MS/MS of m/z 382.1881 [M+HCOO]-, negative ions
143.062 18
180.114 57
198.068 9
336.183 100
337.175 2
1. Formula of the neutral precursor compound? C19H23N5O
2. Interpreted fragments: 336.183 C19H22N5O-, 198.068 C11H8N3O-, 180.114 C9H14N3O-, 143.062 C9H7N2-
3. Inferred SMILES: CCn1cc(C(=O)NCc2ccc(-c3ccn[nH]3)cc2)c(C(C)C)n1
4. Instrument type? Bruker timsTOF Pro 2
5. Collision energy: 40 eV
6. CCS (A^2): 201.7
